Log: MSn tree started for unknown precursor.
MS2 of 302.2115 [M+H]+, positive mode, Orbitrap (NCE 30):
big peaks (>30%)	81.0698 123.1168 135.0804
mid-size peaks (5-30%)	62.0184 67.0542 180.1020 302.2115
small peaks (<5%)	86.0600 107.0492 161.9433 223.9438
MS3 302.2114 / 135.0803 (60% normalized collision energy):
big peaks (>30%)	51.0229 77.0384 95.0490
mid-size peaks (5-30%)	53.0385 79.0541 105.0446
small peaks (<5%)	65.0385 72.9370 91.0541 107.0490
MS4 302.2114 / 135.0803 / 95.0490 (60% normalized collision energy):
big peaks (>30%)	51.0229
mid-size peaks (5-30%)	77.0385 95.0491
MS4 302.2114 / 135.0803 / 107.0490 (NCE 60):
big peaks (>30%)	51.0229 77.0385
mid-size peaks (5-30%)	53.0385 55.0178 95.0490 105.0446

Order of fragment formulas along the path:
C19H28NO2+, minus C10H17NO gives C9H11O+, minus C3H4 gives C6H7O+
C19H28NO2+, minus C10H17NO gives C9H11O+, minus C2H4 gives C7H7O+
1. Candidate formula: C19H27NO2
2. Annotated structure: CCC(Oc1ccccc1)C(=O)NC(C)C1CC2CCC1C2
